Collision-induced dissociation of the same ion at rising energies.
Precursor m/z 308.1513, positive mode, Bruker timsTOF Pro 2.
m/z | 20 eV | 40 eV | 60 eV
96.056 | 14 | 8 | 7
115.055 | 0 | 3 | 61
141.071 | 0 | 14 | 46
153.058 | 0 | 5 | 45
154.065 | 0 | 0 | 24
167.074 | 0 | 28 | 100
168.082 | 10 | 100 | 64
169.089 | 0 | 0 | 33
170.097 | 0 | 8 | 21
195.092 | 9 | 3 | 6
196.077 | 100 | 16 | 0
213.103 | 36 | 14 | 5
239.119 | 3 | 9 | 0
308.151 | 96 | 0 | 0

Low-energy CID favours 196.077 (C13H10NO+), whereas high-energy CID favours 167.074 (C12H9N+).
Precursor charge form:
[M+H]+
Major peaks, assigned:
213.103 C13H13N2O+, 196.077 C13H10NO+, 170.097 C12H12N+, 169.089 C12H11N+, 168.082 C12H10N+, 167.074 C12H9N+, 154.065 C11H8N+, 153.058 C11H7N+
Write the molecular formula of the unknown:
C17H17N5O
Elucidated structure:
Cc1ccc(-c2cncc(C(=O)NC(C)c3nc[nH]n3)c2)cc1
